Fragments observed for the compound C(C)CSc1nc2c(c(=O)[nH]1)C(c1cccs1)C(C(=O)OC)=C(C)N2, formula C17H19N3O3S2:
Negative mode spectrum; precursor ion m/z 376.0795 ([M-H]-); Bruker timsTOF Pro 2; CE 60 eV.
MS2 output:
[82.9960,100]
[117.0450,2]
[158.0359,5]
[159.0426,18]
[160.0503,5]
[174.0305,11]
[191.0156,8]
[191.0479,4]
[199.0506,7]
[204.0235,6]
[215.0281,13]
[218.0572,10]
[243.0239,9]
[250.0291,6]
CCS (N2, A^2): 191.4
